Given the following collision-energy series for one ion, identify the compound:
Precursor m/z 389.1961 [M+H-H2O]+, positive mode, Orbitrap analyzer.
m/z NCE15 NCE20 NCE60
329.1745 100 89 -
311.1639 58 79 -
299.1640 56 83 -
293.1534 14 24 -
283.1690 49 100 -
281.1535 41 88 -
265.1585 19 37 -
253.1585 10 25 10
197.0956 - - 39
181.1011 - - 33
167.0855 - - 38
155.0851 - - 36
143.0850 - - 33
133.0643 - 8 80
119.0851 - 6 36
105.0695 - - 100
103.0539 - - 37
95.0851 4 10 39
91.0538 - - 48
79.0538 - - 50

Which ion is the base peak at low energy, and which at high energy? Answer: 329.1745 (C20H25O4+) and 105.0695 (C8H9+), respectively.
MS2 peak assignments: 329.1745 C20H25O4+; 311.1639 C20H23O3+; 299.1640 C19H23O3+; 293.1534 C20H21O2+; 283.1690 C19H23O2+; 281.1535 C19H21O2+; 143.0850 C11H11+; 133.0643 C9H9O+. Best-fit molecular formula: C22H30O7. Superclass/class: Prenol lipids. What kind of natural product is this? Terpenoids / Diterpenoids. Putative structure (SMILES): C=C1C(=O)C23C(O)C1CCC2C12COC3(O)C(O)C1C(C)(C)CCC2OC(C)=O. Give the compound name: Lasiokaurin. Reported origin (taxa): Isodon longitubus, Isodon rugosus, Isodon rubescens, Isodon serra and others.
